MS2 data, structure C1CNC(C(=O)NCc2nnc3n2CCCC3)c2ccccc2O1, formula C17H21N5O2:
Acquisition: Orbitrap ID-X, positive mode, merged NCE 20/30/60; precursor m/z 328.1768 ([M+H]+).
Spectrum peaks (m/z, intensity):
mz,intensity,formula
91.0540,24,C7H7+
120.0443,21,C7H6NO+
121.0646,23,C8H9O+
124.0868,225,C6H10N3+
131.0490,38,C9H7O+
136.0868,411,C7H10N3+
137.0947,32,C7H11N3+
148.0756,665,C9H10NO+
151.0978,34,C7H11N4+
153.1134,999,C7H13N4+
181.1085,70,C8H13N4O+
187.0867,45,C11H11N2O+
328.1766,532,C17H22N5O2+
